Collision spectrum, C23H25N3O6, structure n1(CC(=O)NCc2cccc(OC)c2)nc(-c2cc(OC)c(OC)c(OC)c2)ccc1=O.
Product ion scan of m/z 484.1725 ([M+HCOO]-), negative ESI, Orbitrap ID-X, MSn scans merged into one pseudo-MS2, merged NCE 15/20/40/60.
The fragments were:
44.998;100, 232.061;23 [C12H10NO4-], 217.038;19, 275.104;16 [C14H15N2O4-], 202.014;9, 174.020;9, 106.030;7, 146.025;5 [C8H4NO2-], 247.085;4, 438.168;3 [C23H24N3O6-], 233.069;2
